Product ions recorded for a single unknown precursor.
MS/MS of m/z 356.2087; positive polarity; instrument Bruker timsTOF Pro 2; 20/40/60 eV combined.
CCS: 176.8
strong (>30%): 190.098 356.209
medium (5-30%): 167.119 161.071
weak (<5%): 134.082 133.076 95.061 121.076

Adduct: [M+H]+
Neutral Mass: 355.2008
Fragments: 190.098 C10H12N3O+; 167.119 C9H15N2O+; 161.071 C9H9N2O+
Formula: C19H25N5O2
Rdbe: 10
Smiles: C1CCC(CNc2ccc(N3CCCC3=O)cn2)C(c2ccnn2C)O1
